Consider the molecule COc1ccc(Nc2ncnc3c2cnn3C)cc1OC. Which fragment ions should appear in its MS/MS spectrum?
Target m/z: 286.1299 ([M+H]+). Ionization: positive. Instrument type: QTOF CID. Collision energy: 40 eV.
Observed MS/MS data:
BIG PEAKS, >30%: 270.099 [C13H12N5O2+]. MID-SIZE PEAKS, 5-30%: 138.056 [C7H8NO2+], 212.093 [C11H10N5+], 224.093 [C12H10N5+], 240.088 [C12H10N5O+], 241.096, 242.104 [C12H12N5O+], 254.104 [C13H12N5O+].
CCS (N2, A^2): 169.6
